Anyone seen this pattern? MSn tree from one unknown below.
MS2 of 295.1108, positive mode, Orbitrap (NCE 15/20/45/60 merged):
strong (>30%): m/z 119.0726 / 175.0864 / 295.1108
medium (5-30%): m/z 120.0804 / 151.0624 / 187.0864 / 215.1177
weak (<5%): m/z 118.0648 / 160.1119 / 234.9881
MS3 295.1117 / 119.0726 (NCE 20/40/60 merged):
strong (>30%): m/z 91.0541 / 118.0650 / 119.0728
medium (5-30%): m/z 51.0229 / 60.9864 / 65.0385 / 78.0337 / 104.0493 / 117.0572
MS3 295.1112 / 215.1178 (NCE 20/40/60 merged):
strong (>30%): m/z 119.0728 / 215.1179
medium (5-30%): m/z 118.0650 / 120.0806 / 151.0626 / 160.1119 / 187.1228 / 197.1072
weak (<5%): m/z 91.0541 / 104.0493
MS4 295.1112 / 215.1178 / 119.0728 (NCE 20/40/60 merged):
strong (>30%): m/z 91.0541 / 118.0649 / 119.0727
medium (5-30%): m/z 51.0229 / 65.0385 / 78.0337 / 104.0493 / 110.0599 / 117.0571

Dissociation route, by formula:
C14H19N2O3S+, minus C6H10NO3S gives C8H9N+
C14H19N2O3S+, minus CH4O2S gives C13H15N2O+, minus C5H6NO gives C8H9N+
ADDUCT	[M+H]+
FORMULA	C14H18N2O3S
SMILES	CS(=O)(=O)C1CCN(C(=O)c2ccnc(C3CC3)c2)C1
